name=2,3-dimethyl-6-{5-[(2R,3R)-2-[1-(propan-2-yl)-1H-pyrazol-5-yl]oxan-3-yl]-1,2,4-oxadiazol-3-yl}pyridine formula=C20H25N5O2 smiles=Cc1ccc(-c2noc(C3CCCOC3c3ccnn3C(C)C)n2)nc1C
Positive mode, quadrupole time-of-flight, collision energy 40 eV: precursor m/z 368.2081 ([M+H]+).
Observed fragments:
81.0456  9 [C4H5N2+]
106.0661  20 [C7H8N+]
107.0621  11 [C6H7N2+]
123.0926  4 [C7H11N2+]
133.0769  55 [C8H9N2+]
135.0925  4 [C8H11N2+]
148.0878  100 [C8H10N3+]
151.0510  12 [C7H7N2O2+]
151.0873  12 [C8H11N2O+]
161.0719  24
179.0825  21
202.0985  12 [C11H12N3O+]
230.1291  4 [C13H16N3O+]
308.1524  7 [C17H18N5O+]
326.1622  46 [C17H20N5O2+]
368.2086  5 [C20H26N5O2+]
